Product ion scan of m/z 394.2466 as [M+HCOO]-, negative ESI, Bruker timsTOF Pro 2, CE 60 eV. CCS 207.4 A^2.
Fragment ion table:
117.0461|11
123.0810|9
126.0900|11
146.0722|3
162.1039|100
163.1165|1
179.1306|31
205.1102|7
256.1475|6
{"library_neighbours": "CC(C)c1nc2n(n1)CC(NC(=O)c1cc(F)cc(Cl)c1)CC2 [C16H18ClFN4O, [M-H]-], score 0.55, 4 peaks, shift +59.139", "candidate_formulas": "C18H31N5O2 (+1.8 ppm), C16H36N3O3P (-3.0 ppm), C17H35NO6 (+5.6 ppm); 12 CHNOPSFCl formulas within 10 ppm", "formula": "C18H31N5O2", "fragments": "205.1102 C10H13N4O-; 179.1306 C9H15N4-; 162.1039 C9H12N3-; 123.0810 C8H11O-; 117.0461 C7H5N2-", "groups": "urea; morpholine", "smiles": "CC(C)c1nc2n(n1)CC(NC(=O)N1CC(C)(C)OC(C)(C)C1)CC2"}
